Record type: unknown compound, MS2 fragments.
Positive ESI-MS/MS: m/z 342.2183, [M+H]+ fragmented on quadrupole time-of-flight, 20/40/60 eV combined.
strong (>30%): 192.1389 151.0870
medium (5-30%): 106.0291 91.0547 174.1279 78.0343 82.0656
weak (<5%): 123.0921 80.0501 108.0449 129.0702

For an [M+H]+ ion, the uncharged species has mass 342.2183 - 1.0073 = 341.2110 Da.
Neutral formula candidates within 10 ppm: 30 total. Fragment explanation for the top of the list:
C17H28FN3O3 -1.3 ppm, 99%
C20H27N3O2 +2.0 ppm, 100%
C18H32NO3P -2.8 ppm, 71%
C13H24FN9O +6.6 ppm, 100%
C17H31N3O2S -7.8 ppm, 99%
Rather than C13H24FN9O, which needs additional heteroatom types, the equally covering C20H27N3O2 is selected (+2.0 ppm, RDBE 9).
What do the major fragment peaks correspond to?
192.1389 C12H18NO+, loss of C8H10N2O
174.1279 C12H16N+, loss of C8H12N2O2
151.0870 C8H11N2O+, loss of C12H17NO
106.0291 C6H4NO+, loss of C14H24N2O
91.0547 C7H7+, loss of C13H21N3O2
These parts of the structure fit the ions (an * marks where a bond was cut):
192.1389 *N1CCCC(CO)(c2ccccc2)C1
151.0870 *Cc1ccc(C(=O)N(C)C)[nH]1
106.0291 *Cc1ccc(C(*)=O)[nH]1
We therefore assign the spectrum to CN(C)C(=O)c1ccc(CN2CCCC(CO)(c3ccccc3)C2)[nH]1, a compound of formula C20H27N3O2.
Note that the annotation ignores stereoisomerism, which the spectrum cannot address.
